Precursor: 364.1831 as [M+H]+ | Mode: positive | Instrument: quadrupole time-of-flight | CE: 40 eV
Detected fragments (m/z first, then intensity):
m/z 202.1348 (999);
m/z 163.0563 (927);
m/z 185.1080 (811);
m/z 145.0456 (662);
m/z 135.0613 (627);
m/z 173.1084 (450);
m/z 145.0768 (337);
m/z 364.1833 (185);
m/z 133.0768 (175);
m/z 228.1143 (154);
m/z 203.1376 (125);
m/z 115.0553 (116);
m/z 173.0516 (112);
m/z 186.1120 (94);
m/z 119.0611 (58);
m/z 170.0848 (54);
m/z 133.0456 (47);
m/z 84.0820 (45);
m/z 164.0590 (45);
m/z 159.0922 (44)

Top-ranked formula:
C22H22FN3O
Tentative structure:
O=C(C1CC1c1ccc(F)cc1)N1CCCC(c2nc3ccccc3[nH]2)C1
